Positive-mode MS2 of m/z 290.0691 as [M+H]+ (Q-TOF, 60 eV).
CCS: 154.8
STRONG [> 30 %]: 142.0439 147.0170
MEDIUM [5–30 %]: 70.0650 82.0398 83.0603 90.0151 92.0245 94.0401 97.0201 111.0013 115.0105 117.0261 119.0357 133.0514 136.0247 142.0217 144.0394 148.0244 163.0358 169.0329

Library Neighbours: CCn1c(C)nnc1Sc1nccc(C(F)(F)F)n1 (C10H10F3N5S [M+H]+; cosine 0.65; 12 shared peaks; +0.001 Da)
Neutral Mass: 289.0609
Formula: C10H10F3N5S
Smiles: CCc1nnc(Sc2nccc(C(F)(F)F)n2)n1C
